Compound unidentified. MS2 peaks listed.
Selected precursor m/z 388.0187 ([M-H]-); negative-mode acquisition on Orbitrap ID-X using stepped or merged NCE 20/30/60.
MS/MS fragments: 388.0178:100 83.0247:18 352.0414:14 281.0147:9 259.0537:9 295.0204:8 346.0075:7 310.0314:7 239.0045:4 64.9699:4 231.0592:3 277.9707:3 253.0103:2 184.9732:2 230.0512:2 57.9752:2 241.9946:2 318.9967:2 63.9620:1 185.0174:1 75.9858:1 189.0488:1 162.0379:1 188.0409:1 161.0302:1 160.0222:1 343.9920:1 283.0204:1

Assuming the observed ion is [M-H]-, M is 388.0187 + 1.0073 = 389.0260 Da.
Q: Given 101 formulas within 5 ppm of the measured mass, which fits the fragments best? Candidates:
C11H14ClF2N3O6S 0.0 ppm, 100%
C9H16ClF4N3O3S2 +0.5 ppm, 94%
C9H17Cl2N7O2S2 -0.6 ppm, 95%
C9H8ClF4N7O4 -0.7 ppm, 90%
C14H16ClN3O4S2 -2.8 ppm, 100%
Fragment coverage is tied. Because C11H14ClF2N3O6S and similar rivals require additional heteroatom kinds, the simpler C14H16ClN3O4S2 is chosen (-2.8 ppm; RDBE 8).
Proposed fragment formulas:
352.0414 C14H14N3O4S2-, loss of hydrogen chloride (ClH)
346.0075 C12H13ClN3O3S2-, loss of ketene (C2H2O)
231.0592 C12H11N2OS-, loss of C2H4ClNO3S
64.9699 HO2S-, loss of C14H14ClN3O2S
The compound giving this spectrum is PIK-93, C14H16ClN3O4S2, SMILES CC(=O)Nc1nc(C)c(-c2ccc(Cl)c(S(=O)(=O)NCCO)c2)s1.
Chemotaxonomic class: Benzene and substituted derivatives / Benzenesulfonamides
